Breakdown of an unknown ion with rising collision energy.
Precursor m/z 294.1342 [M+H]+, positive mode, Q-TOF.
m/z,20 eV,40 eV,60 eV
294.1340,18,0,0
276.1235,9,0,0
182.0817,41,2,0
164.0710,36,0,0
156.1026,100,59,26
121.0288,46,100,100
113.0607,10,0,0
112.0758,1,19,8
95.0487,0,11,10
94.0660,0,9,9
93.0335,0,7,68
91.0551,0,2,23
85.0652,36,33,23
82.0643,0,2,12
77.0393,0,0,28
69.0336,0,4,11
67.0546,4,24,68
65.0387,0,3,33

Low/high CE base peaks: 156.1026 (C8H14NO2+) / 121.0288 (C7H5O2+).
Question: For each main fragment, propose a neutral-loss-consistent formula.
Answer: 182.0817 C9H12NO3+; 164.0710 C9H10NO2+; 156.1026 C8H14NO2+; 121.0288 C7H5O2+; 112.0758 C6H10NO+; 95.0487 C6H7O+; 93.0335 C6H5O+; 91.0551 C7H7+
Question: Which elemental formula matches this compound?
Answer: C15H19NO5
Question: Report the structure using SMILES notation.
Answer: O=C(O)c1ccc(OCCNC(=O)C2CCOCC2)cc1
